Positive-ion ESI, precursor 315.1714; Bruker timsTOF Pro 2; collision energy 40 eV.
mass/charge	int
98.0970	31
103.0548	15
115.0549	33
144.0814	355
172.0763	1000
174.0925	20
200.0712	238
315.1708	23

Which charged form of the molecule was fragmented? [M+H]+
MolecularFormula: C18H22N2O3
Best-matching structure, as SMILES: Cc1c(C(=O)N2CCCC(C)(O)C2)c2ccccc2n(C)c1=O
Molecule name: 4-(3-hydroxy-3-methylpiperidine-1-carbonyl)-1,3-dimethyl-1,2-dihydroquinolin-2-one
